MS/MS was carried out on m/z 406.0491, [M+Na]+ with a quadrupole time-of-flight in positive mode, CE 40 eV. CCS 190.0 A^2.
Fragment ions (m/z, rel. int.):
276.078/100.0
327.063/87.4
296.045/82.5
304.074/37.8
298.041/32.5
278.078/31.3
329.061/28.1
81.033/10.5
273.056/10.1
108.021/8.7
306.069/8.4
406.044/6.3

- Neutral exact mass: 383.0594
- Report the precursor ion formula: C17H18ClNNaO5S+
- Product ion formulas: 304.074 C16H15ClNO3+; 296.045 C15H12ClNNaO2+; 276.078 C15H15ClNO2+; 81.033 C5H5O+
- Formula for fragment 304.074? C16H15ClNO3+
- Empirical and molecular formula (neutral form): C17H18ClNO5S
- What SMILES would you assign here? COc1ccc(Cl)c2c1N(C(=O)c1ccc(CS(C)(=O)=O)o1)CCC2
- Best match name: 5-chloro-1-[5-(methanesulfonylmethyl)furan-2-carbonyl]-8-methoxy-1,2,3,4-tetrahydroquinoline
